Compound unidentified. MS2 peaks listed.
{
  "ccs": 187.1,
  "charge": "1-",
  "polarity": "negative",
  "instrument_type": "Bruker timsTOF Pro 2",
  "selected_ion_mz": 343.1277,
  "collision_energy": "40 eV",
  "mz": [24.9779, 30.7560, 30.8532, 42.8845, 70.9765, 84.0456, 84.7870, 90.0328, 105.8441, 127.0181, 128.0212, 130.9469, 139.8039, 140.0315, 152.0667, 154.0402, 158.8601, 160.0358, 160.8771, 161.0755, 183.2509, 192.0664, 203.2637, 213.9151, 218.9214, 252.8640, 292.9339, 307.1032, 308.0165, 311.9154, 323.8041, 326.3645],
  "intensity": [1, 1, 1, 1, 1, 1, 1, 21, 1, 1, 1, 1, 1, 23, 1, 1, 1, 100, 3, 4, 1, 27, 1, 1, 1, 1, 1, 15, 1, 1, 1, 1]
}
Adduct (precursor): [M-H]-
Best-fit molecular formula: C16H19F3N2O3
Suggested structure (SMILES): Cc1ncc(C(F)(F)F)cc1C(=O)N1CCCC(CC(=O)O)CC1
What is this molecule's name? 2-{1-[2-methyl-5-(trifluoromethyl)pyridine-3-carbonyl]azepan-4-yl}acetic acid
